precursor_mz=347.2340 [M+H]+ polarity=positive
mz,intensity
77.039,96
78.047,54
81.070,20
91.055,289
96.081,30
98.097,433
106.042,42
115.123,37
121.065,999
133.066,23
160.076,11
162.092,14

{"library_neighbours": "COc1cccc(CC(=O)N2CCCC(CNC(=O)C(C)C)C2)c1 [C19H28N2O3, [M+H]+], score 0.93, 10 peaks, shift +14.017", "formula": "C20H30N2O3", "fragments": "121.065 C8H9O+, 115.123 C6H15N2+, 106.042 C7H6O+, 98.097 C6H12N+, 96.081 C6H10N+, 91.055 C7H7+, 78.047 C6H6+, 77.039 C6H5+", "diagnostic_ions": "91.055 = benzyl/tropylium; 77.039 = phenyl", "rdbe": "7", "name": "N-({1-[2-(3-methoxyphenyl)acetyl]piperidin-3-yl}methyl)-2,2-dimethylpropanamide", "smiles": "N(CC1CCCN(C(=O)Cc2cccc(OC)c2)C1)C(=O)C(C)(C)C", "instrument": "Bruker timsTOF Pro 2", "collision_energy": "60 eV", "ccs": "186.2"}
